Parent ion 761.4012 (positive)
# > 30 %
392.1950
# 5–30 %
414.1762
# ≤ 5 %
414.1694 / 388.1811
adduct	[2M+Na]+
neutral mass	369.2052
formula	C21H27N3O3
precursor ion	C42H54N6NaO6+
instrument	Bruker timsTOF Pro 2
collision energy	40 eV
ccs	269.0
